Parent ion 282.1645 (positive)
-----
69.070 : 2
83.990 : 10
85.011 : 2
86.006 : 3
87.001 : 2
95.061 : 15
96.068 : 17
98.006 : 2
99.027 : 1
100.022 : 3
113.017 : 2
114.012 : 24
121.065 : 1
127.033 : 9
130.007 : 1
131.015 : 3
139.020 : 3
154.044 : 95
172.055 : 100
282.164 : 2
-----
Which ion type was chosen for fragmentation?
[M+H]+
Formula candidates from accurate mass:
C9H18F3N7 (-1.3 ppm), C14H23N3OS (+3.7 ppm), C12H25FNO3P (+5.7 ppm); 16 CHNOPSFCl formulas within 10 ppm
What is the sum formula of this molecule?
C14H23N3OS
Main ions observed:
172.055 C6H10N3OS+, 154.044 C6H8N3S+, 114.012 C3H4N3S+
Q: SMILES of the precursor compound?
CC1CCCC(CSc2nnc(CO)n2C2CC2)C1
Which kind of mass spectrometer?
Bruker timsTOF Pro 2
Collision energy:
40 eV
CCS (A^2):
173.2
